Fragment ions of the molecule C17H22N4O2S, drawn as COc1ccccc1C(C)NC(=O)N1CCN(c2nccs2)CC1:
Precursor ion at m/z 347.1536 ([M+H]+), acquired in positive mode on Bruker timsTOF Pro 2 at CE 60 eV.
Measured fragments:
+++ above 30% of base peak	105.0702, 127.0331, 135.0813, 103.0546, 79.0546
++ 5-30%	77.0391, 120.0573, 100.0222, 170.0754, 153.0490
+ below 5%	91.0545, 196.0547, 154.0447, 101.0178, 111.0015
CCS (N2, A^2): 172.1
